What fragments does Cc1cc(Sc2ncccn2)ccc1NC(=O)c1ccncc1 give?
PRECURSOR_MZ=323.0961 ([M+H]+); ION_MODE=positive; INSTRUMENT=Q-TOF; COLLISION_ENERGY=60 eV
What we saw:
short (0-5%): 77.038 96.044 130.066 195.090 197.071 200.040 201.048
medium (5-30%): 80.049 106.065 157.076 168.069 182.083 183.090 184.090 193.076 194.084 216.059
tall (30-100%): 78.033 79.041 106.029
CCS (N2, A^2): 181.6
